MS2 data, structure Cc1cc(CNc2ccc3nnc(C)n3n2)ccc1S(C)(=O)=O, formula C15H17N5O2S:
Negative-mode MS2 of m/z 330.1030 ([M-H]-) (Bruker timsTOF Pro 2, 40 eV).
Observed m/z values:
(78.9868 5%) CH3O2S-
(89.0142 2%)
(105.0463 3%)
(106.0411 21%)
(133.0523 100%) C6H5N4-
(154.0086 5%)
(169.0304 4%)
(169.0344 3%) C8H9O2S-
